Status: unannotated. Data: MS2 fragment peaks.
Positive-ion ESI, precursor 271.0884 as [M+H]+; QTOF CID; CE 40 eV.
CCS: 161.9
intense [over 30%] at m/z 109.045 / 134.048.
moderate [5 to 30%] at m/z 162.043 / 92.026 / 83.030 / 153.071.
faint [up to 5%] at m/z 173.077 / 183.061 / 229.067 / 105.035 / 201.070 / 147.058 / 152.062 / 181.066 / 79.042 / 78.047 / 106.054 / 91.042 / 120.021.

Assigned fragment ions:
183.061 C13H8F+; 173.077 C12H10F+; 162.043 C8H6N2O2+; 109.045 C7H6F+; 92.026 C6H4O+
Which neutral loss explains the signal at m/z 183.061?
C2H4N2O2
Which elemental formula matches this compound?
C15H11FN2O2
Q: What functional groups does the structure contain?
benzene ring, aryl fluoride
What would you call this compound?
2-{3-[(4-fluorophenyl)methoxy]phenyl}-1,3,4-oxadiazole
Putative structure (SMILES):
Fc1ccc(COc2cccc(-c3nnco3)c2)cc1
